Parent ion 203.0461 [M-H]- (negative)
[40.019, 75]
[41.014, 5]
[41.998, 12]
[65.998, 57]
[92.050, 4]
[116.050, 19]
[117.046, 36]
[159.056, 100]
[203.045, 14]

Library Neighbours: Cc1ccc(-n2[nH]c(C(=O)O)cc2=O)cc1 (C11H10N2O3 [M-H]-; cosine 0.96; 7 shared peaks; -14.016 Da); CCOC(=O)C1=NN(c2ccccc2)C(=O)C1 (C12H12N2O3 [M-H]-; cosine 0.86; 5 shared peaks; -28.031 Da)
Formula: C10H8N2O3
Fragments: 159.056 C9H7N2O-; 65.998 C3NO-; 41.998 CNO-
Smiles: n1(-c2ccccc2)[nH]c(C(=O)O)cc1=O
Instrument: Orbitrap ID-X, MSn scans merged into one pseudo-MS2
Collision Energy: merged NCE 15/20/40/60
